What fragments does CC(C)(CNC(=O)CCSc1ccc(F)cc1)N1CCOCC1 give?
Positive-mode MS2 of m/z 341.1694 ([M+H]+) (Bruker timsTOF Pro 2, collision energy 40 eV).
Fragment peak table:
254.1012 5 C13H17FNOS+
183.0278 6 C9H8FOS+
157.0290 5
155.0335 100 C8H8FS+
153.0175 5 C8H6FS+
143.0133 3
141.0178 46 C7H6FS+
127.0020 41 C6H4FS+
126.0918 4 C7H12NO+
88.0761 24 C4H10NO+
72.0811 46 C4H10N+
70.0654 2 C4H8N+
